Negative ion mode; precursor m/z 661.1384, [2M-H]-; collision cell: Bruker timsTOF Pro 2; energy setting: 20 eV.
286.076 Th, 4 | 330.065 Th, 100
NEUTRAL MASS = 331.0726
FORMULA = C13H17NO7S
FRAGMENTS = 330.065 C13H16NO7S-, 286.076 C12H16NO5S-
GROUPS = carboxylic acid, ester, methoxy, sulfonamide, piperidine, furan
SMILES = COC(=O)c1cc(S(=O)(=O)N2CCCC(C(=O)O)C2)oc1C
